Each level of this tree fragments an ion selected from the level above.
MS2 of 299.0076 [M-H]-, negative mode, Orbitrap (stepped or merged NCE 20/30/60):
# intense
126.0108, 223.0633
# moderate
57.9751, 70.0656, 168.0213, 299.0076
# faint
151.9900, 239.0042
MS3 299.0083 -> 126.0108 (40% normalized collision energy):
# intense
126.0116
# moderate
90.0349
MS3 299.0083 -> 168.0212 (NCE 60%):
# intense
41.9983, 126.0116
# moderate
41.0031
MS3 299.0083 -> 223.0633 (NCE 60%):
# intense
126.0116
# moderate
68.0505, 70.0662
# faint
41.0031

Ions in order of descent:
C12H12ClN2OS2- -(C6H7NOS2)-> C6H5ClN-
C12H12ClN2OS2- -(C4H5NS2)-> C8H7ClNO-
FORMULA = C12H13ClN2OS2
SMILES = O=C(CCSC1=NCCS1)Nc1ccc(Cl)cc1
